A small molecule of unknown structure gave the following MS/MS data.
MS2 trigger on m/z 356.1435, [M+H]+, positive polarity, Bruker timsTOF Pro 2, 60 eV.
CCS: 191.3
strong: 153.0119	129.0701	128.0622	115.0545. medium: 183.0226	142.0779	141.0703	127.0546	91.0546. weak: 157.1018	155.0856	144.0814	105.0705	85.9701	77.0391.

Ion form [M+H]+; neutral M computed as 356.1435 - 1.0073 = 355.1362.
Candidates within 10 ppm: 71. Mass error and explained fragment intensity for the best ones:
C16H22FN3O3S -1.0 ppm, 99%
C19H21N3O2S +2.2 ppm, 99%
C18H23ClFNO3 +3.3 ppm, 99%
Tied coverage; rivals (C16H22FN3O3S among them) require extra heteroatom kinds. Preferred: C19H21N3O2S, +2.2 ppm, RDBE 11.
Observed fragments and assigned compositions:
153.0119 C6H5N2OS+, loss of C13H17NO
129.0701 C10H9+, loss of C9H13N3O2S
128.0622 C10H8+, loss of C9H14N3O2S
115.0545 C9H7+, loss of C10H15N3O2S
91.0546 C7H7+, loss of C12H15N3O2S; benzyl/tropylium
Possible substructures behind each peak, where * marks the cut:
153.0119 *Nc1nc2c(s1)COCC2
129.0701 *c1ccccc1C1(*)CCC1
128.0622 *c1ccccc1C1(*)CCC1
91.0546 *Cc1ccccc1*
Output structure O=C(Nc1nc2c(s1)COCC2)N1Cc2ccccc2C2(CCC2)C1, formula C19H21N3O2S.
